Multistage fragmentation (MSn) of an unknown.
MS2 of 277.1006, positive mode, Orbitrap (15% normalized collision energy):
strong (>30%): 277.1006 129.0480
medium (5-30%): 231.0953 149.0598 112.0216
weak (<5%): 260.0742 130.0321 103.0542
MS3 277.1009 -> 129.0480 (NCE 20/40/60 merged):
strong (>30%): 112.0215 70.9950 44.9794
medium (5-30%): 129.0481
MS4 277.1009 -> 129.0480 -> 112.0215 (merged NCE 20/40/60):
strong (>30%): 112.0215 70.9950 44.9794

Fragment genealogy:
C14H17N2O2S+ -(C9H8O2)-> C5H9N2S+ -(H3N)-> C5H6NS+
Question: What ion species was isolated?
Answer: [M+H]+
Question: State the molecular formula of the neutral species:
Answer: C14H16N2O2S
Question: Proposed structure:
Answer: Cc1nc(CNC(C)(C(=O)O)c2ccccc2)cs1
